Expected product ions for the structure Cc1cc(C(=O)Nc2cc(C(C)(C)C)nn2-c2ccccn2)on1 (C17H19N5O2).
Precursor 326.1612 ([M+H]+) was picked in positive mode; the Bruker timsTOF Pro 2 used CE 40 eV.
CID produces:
243.125 : 100%; 82.030 : 84%; 187.062 : 59%; 231.125 : 39%; 144.057 : 26%; 110.024 : 16%; 161.083 : 14%; 217.145 : 12%
